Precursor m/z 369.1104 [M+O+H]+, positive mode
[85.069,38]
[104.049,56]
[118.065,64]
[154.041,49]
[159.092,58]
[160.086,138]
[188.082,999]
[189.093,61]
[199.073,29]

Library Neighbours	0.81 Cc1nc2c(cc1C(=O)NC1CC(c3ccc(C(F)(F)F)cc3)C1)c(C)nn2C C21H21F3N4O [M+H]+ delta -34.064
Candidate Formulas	C14H17ClF4N4 (+1.2 ppm), C19H17ClN4O (-2.5 ppm), C8H20Cl2F2N8O (-6.6 ppm); 99 CHNOPSFCl formulas within 10 ppm
Formula	C19H17ClN4O
Precursor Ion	C19H18ClN4O2+
Smiles	Cn1c(CC(=O)N2CCc3ccc(Cl)cc32)nnc1-c1ccccc1
Instrument	Bruker timsTOF Pro 2
Collision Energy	40 eV
Ccs	188.8
